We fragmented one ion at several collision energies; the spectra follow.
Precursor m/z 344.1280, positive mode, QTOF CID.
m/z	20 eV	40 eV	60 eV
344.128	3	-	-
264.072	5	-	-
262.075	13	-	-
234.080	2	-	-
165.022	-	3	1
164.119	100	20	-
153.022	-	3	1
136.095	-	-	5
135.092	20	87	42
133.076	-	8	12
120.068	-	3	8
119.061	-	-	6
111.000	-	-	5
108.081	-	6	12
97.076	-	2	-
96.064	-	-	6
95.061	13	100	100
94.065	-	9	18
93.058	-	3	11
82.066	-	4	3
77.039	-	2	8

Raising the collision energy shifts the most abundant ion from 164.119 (C9H14N3+) to 95.061 (C5H7N2+).
Adduct: [M+H]+
Fragments: 262.075 C13H13ClN3O+, 164.119 C9H14N3+, 135.092 C8H11N2+, 133.076 C8H9N2+, 108.081 C7H10N+, 95.061 C5H7N2+, 94.065 C6H8N+, 93.058 C6H7N+
Formula: C17H18ClN5O
Smiles: c1c(C2CCCN2Cc2nc(-c3cccc(Cl)c3)no2)cnn1C
